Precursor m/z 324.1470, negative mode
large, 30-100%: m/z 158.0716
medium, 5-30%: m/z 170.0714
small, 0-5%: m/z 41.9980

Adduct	[M-H]-
Candidate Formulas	C9H21ClFN9O (+0.4 ppm), C17H19N5O2 (+1.2 ppm), C11H25Cl2N7 (-1.8 ppm), C17H27NOS2 (+2.7 ppm); 14 CHNOPSFCl formulas within 5 ppm
Formula	C17H19N5O2
Fragments	41.9980 CNO-
Smiles	CC(C)(C)c1cc(NC(=O)c2ccc3nc(C4CC4)cn3n2)on1
Name	N-(3-tert-butyl-1,2-oxazol-5-yl)-2-cyclopropylimidazo[1,2-b]pyridazine-6-carboxamide
Instrument	Orbitrap ID-X
Collision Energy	NCE 45%
